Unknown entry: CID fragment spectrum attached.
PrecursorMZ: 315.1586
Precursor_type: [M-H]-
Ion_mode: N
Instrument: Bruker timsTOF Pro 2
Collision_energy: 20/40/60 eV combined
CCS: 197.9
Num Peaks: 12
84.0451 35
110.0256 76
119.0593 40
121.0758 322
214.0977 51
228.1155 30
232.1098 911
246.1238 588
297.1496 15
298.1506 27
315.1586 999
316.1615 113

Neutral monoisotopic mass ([M-H]-): 315.1586 + 1.0073 = 316.1659 Da
Mass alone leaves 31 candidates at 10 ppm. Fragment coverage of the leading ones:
C15H20N6O2 +3.5 ppm, 94%
C15H28N2OS2 +5.0 ppm, 85%
C10H21ClN10 +6.2 ppm, 89%
C12H26F2N2O3S +8.4 ppm, 78%
m/z 297.1496 cannot arise from C10H21ClN10, but from C15H20N6O2 it is readily C15H17N6O-.
Record: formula C15H20N6O2; mass accuracy +3.5 ppm; RDBE 9; chosen by fragment support.
So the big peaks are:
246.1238 C13H16N3O2-, loss of C2H3N3
232.1098 C12H14N3O2-, loss of C3H5N3
214.0977 C12H12N3O-, loss of C3H7N3O
121.0758 C7H9N2-, loss of C8H10N4O2
110.0256 C5H4NO2-, loss of C10H15N5
Structure: O=C(c1[nH]nc2c1CCCC2)N1CCC(O)(Cn2ccnn2)C1 (C15H20N6O2).
